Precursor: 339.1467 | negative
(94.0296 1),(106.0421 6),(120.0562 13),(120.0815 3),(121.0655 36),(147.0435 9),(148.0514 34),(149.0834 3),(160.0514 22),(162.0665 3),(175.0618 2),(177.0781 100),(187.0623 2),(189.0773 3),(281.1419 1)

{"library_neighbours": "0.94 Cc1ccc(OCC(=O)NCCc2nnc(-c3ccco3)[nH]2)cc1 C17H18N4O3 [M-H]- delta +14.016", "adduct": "[M-H]-", "neutral_mass": "340.1535", "candidate_formulas": "C9H22FN8O3P (+1.0 ppm), C18H20N4O3 (+1.3 ppm), C12H26Cl2N6O (-1.6 ppm), C18H20F4N2 (-6.7 ppm); 51 CHNOPSFCl formulas within 10 ppm", "formula": "C18H20N4O3", "smiles": "CCc1ccccc1OCC(=O)NCCc1nnc(-c2ccco2)[nH]1", "name": "2-(2-ethylphenoxy)-N-{2-[5-(furan-2-yl)-4H-1,2,4-triazol-3-yl]ethyl}acetamide", "instrument": "Bruker timsTOF Pro 2", "collision_energy": "40 eV", "ccs": "184.6"}
